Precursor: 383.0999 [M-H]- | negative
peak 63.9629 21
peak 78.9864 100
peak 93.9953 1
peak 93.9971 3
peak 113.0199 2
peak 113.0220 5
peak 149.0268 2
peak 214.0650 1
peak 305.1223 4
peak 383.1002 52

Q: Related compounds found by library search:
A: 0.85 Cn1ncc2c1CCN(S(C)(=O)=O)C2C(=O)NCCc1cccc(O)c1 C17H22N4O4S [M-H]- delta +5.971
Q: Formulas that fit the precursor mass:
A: C16H18F2N4O3S (+1.1 ppm), C12H17FN10S2 (+2.3 ppm), C20H21N2O2PS (+2.7 ppm), C10H19F2N8O2PS (+3.8 ppm), C10H21Cl2F3N6O2 (+4.3 ppm); 157 CHNOPSFCl formulas within 10 ppm
Q: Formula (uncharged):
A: C16H18F2N4O3S
Q: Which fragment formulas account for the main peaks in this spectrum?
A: 305.1223 C15H15F2N4O-, 113.0220 C6H3F2-, 93.9971 CH4NO2S-, 78.9864 CH3O2S-, 63.9629 O2S-
Q: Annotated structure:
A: Cn1ncc2c1CCN(S(C)(=O)=O)C2C(=O)NCc1cccc(F)c1F
Q: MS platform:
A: Bruker timsTOF Pro 2
Q: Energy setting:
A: stepped 20/40/60 eV
Q: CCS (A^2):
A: 191.2
